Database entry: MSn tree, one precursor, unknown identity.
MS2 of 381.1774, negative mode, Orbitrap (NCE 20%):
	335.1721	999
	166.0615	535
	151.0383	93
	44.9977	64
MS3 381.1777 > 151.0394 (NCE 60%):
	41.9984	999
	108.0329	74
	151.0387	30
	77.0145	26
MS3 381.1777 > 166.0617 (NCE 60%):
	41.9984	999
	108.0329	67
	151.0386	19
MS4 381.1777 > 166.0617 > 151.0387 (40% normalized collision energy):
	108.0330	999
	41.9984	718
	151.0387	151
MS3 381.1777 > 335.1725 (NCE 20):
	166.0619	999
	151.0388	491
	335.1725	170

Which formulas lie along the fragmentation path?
C17H25N4O6- -(C10H17NO4)-> C7H8N3O2- -(CH3)-> C6H5N3O2-
C17H25N4O6- -(CH2O2)-> C16H23N4O4-
- Which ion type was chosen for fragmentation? [M+HCOO]-
- Best-fit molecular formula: C16H24N4O4
- Give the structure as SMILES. COc1ncc(NC(=O)NC2CC(C)(C)OC2(C)C)cc1C(N)=O
